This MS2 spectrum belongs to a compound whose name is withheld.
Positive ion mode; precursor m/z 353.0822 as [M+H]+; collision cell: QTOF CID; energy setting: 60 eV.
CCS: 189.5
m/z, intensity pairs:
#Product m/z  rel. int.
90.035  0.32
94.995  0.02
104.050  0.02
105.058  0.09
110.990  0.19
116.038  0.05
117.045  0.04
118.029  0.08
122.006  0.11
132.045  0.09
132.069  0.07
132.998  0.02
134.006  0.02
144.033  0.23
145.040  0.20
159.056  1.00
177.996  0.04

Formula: C16H12N6O2S
Name: N-[3-(1-methyl-1H-1,2,3,4-tetrazol-5-yl)phenyl]-5-(thiophen-2-yl)-1,2-oxazole-3-carboxamide
Smiles: c1(NC(=O)c2cc(-c3cccs3)on2)cccc(-c2nnnn2C)c1
